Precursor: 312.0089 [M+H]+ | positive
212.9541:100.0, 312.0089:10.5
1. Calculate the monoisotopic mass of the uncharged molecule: 311.0018
2. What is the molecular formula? C10H10BrN5O2
3. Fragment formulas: 212.9541 C8H6BrO2+
4. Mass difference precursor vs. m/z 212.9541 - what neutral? C2H5N5
5. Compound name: 5-bromo-2-methoxy-N-(2-methyltetrazol-5-yl)benzamide
6. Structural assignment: COc1ccc(Br)cc1C(=O)Nc1nnn(C)n1
7. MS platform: Orbitrap ID-X
8. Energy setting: NCE 20
